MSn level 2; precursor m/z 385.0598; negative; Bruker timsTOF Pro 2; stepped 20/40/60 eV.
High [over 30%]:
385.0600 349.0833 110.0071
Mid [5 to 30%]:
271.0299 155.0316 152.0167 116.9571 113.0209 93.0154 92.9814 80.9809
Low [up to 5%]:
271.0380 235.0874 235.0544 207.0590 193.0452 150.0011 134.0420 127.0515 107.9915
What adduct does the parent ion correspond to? [M-H]-
Enter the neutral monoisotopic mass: 386.0667
Determine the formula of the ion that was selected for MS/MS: C17H16ClF2N2O2S-
MS2 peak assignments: 349.0833 C17H15F2N2O2S-; 155.0316 C8H5F2O-; 152.0167 C7H6NOS-; 116.9571 C4H2ClS-; 113.0209 C6H3F2-; 110.0071 C5H4NS-; 107.9915 C5H2NS-; 80.9809 C4HS-
Formula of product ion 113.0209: C6H3F2-
Neutral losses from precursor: ClH (hydrogen chloride) to 349.0833
Candidate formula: C17H17ClF2N2O2S
Determine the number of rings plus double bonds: 9
Contained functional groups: amide, tertiary amine, benzene ring, morpholine, thiophene, aryl fluoride, aryl chloride
Please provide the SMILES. c1cc(C2CN(CC(=O)NCc3ccc(Cl)s3)CCO2)c(F)cc1F
